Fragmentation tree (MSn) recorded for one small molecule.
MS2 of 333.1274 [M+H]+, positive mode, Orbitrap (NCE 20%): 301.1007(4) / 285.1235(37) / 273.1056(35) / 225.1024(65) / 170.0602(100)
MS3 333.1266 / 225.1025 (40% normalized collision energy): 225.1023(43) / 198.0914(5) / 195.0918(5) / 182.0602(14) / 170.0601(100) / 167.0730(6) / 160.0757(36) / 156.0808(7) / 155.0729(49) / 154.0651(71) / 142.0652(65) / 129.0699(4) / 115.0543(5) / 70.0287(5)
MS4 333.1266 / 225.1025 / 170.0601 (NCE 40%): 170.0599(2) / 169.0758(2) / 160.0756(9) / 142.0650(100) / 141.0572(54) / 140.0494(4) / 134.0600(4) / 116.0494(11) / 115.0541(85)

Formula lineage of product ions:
C17H21N2O3S+, minus C3H8O2S gives C14H13N2O+, minus C3H5N gives C11H8NO+
1. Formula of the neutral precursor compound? C17H20N2O3S
2. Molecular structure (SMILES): COC(=O)C(CCSC)NC(=O)c1cccc(-n2cccc2)c1
